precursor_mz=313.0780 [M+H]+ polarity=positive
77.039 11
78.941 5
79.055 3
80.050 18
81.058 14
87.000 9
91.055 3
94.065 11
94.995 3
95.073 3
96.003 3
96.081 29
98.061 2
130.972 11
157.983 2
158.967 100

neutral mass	312.0699
candidate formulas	C14H17ClN2O2S (+2.6 ppm), C7H16F3N2O6P (+2.9 ppm), C15H15F2O3P (-6.3 ppm), C7H13F5N4O2S (+8.9 ppm); 75 CHNOPSFCl formulas within 10 ppm
formula	C14H17ClN2O2S
smiles	c1sc(C(=O)NC(C)(C)c2c(C)noc2C)c(Cl)c1C
instrument	Bruker timsTOF Pro 2
collision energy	60 eV
ccs	170.7
